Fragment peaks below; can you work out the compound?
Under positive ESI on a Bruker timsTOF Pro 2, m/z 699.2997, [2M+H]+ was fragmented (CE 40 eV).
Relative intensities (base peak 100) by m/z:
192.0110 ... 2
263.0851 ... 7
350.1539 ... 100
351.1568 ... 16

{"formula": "C17H23N3O3S", "smiles": "CC(C)(CNC(=O)Cn1ccc(=O)c2sccc21)N1CCOCC1"}
